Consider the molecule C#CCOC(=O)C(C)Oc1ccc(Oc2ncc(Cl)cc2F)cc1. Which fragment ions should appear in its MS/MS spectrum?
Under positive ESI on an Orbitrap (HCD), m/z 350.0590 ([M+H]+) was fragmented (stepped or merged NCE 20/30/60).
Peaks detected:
| m/z | rel. int. | ion |
|---|---|---|
| 65.038 | 6 | C5H5+ |
| 91.054 | 80 | C7H7+ |
| 119.049 | 7 | C8H7O+ |
| 159.048 | 7 | C10H6FN+ |
| 222.012 | 30 | C11H6ClFNO+ |
| 238.007 | 7 | C11H6ClFNO2+ |
| 238.043 | 24 | C12H10ClFNO+ |
| 266.038 | 100 | C13H10ClFNO2+ |
